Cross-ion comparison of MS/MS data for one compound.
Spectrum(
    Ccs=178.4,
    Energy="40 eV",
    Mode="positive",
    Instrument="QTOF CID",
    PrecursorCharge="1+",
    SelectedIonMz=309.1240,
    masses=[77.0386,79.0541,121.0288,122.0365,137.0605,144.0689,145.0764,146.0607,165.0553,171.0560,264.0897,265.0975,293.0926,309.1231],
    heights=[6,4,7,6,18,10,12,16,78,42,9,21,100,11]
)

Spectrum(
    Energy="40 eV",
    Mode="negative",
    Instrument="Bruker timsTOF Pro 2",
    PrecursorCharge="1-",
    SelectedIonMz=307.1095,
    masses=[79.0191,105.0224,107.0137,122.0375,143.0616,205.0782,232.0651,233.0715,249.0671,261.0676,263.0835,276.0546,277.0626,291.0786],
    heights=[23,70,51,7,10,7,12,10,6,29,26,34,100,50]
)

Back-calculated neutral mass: 308.1167 from 309.1240 as [M+H]+; 308.1168 from 307.1095 as [M-H]-.
Which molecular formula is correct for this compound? C18H16N2O3
Assign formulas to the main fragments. from the [M-H]- precursor, 291.0786 C17H11N2O3-; 277.0626 C16H9N2O3-; 276.0546 C16H8N2O3-; 263.0835 C16H11N2O2-; 261.0676 C16H9N2O2-
Identify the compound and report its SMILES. COc1ccc(C(=O)Nc2cnc3ccccc3c2)cc1OC
Substance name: 3,4-dimethoxy-N-(quinolin-3-yl)benzamide
